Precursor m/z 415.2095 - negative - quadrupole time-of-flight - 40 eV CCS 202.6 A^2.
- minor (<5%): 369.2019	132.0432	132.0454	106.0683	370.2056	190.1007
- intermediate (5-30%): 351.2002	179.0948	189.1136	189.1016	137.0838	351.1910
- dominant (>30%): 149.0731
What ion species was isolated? [M+HCOO]-. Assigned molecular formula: C19H26N6O2. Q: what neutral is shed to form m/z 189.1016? C9H14N4O3. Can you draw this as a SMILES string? CN(C)c1cc(N2CC(O)CC2CNC(=O)CCc2ccncc2)ncn1.
